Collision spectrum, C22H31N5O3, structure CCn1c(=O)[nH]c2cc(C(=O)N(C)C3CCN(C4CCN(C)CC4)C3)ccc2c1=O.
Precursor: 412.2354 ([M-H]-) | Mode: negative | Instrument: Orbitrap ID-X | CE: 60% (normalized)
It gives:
m/z 41.9980 intensidad 94 <CNO->
m/z 44.9977 intensidad 100
m/z 61.9878 intensidad 56
m/z 112.0761 intensidad 12 <C6H10NO->
m/z 142.0864 intensidad 7
m/z 169.1338 intensidad 20 <C9H17N2O->
m/z 175.0504 intensidad 6 <C9H7N2O2->
m/z 188.0581 intensidad 13
m/z 189.0661 intensidad 14 <C10H9N2O2->
m/z 218.0560 intensidad 15 <C10H8N3O3->
m/z 244.0720 intensidad 10 <C12H10N3O3->
m/z 246.0875 intensidad 26 <C12H12N3O3->
m/z 270.0880 intensidad 6 <C14H12N3O3->
m/z 272.1030 intensidad 50 <C14H14N3O3->
m/z 313.1294 intensidad 21 <C16H17N4O3->
m/z 384.2031 intensidad 24 <C20H26N5O3->
m/z 412.2348 intensidad 30 <C22H30N5O3->
